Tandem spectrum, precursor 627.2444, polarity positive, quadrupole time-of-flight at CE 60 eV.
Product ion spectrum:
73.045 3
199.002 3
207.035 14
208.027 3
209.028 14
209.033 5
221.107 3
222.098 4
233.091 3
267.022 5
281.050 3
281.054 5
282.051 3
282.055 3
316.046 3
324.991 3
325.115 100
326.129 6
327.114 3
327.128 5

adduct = [2M+Na]+
neutral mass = 302.1267
formula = C16H18N2O4
groups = ester; amide; methoxy; benzene ring
smiles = COC(=O)CCN(C(=O)c1cc(C)no1)c1ccccc1C
